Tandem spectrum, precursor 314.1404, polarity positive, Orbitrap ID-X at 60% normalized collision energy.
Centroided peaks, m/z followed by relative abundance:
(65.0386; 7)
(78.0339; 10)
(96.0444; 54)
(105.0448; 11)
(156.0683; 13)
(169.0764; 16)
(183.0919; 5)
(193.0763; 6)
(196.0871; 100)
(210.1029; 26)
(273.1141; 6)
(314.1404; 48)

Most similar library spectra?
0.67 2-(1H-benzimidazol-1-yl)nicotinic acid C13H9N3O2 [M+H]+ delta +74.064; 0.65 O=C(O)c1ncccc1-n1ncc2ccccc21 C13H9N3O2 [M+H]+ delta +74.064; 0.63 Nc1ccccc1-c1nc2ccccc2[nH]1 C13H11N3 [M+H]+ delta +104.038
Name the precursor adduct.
[M+H]+
Exact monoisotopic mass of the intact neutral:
313.1327
Candidate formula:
C19H15N5
Major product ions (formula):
196.0871 C12H10N3+; 78.0339 C5H4N+
SMILES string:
C1CCc2c1nc(-c1ccccn1)nc2-n1ccc2cnccc21
